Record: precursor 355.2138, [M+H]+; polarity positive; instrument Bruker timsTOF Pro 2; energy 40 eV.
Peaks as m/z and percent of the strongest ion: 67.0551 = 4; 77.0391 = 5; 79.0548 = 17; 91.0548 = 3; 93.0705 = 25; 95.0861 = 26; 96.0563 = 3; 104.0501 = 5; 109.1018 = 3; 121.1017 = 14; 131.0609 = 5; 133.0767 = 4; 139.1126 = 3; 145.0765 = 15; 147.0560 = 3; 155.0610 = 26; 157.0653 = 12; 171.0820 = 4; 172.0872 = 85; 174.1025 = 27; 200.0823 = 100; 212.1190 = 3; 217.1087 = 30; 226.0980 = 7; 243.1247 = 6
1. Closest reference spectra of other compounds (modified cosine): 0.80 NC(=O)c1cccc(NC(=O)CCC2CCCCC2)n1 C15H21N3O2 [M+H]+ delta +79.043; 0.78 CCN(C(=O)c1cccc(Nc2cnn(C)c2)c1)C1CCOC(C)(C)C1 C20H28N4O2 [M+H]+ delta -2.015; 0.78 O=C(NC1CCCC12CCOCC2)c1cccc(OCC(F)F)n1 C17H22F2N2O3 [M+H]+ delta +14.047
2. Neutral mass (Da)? 354.2056
3. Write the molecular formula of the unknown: C20H26N4O2
4. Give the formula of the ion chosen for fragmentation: C20H27N4O2+
5. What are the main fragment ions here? 217.1087 C11H13N4O+, 200.0823 C11H10N3O+, 172.0872 C10H10N3+
6. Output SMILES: Cn1cc(Nc2cccc(C(=O)NC3CCOC4(CCCC4)C3)c2)cn1
